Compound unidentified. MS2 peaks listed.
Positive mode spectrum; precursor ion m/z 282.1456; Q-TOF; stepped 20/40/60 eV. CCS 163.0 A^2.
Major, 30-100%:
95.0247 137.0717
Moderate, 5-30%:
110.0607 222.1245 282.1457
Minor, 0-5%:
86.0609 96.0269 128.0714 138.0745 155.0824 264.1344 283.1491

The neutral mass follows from [M+H]+ as 282.1456 - 1.0073 = 281.1383 Da.
Entry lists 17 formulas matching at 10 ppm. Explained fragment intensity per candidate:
C13H19N3O4 +2.7 ppm, 93%
C11H16FN7O -6.1 ppm, 86%
C13H20ClN5 -8.5 ppm, 83%
A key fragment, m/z 128.0714, matches C6H10NO2+ derived from C13H19N3O4 and has no counterpart in C11H16FN7O.
Top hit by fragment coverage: C13H19N3O4 [+2.7 ppm, RDBE 6]
Fragment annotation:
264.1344 C13H18N3O3+, loss of water (H2O)
222.1245 C11H16N3O2+, loss of acetic acid (C2H4O2)
137.0717 C7H9N2O+, loss of C6H11NO3
128.0714 C6H10NO2+, loss of C7H10N2O2
110.0607 C6H8NO+, loss of C7H12N2O3
95.0247 C4H3N2O+, loss of C9H17NO3
These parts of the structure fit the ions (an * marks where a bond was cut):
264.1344 *C(=O)CC1CN(C(=O)c2ccn(C(C)C)n2)CCO1
222.1245 *C1CN(C(=O)c2ccn(C(C)C)n2)CCO1
137.0717 *C(=O)c1ccn(C(C)C)n1
95.0247 *C(=O)c1ccn(*)n1
The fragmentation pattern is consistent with CC(C)n1ccc(C(=O)N2CCOC(CC(=O)O)C2)n1, formula C13H19N3O4.
Caveat: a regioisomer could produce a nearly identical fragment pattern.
